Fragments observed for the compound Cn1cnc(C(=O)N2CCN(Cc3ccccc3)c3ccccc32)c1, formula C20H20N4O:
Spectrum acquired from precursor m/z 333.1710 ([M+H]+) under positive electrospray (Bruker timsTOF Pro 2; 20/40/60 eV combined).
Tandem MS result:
tall, > 30 %: [109.0401 [C5H5N2O+]; 133.0765 [C8H9N2+]; 242.1166 [C13H14N4O+]; 333.1716 [C20H21N4O+]]
short, ≤ 5 %: [81.0454 [C4H5N2+]; 82.0528 [C4H6N2+]; 91.0549 [C7H7+]; 92.0505 [C6H6N+]; 132.0686 [C8H8N2+]; 200.0841 [C11H10N3O+]; 201.0902 [C11H11N3O+]; 223.0983 [C13H11N4+]; 223.1236 [C15H15N2+]; 225.1167; 227.0932 [C12H11N4O+]; 241.1091 [C13H13N4O+]]
CCS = 179.4
